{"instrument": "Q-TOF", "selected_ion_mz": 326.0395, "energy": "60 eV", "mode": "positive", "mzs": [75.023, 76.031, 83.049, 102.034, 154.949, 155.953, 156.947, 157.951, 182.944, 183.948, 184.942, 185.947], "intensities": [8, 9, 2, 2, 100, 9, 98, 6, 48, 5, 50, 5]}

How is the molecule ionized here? [M+H]+. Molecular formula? C14H16BrNO3. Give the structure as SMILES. O=C(c1ccccc1Br)N1CCOCC12CCOC2.
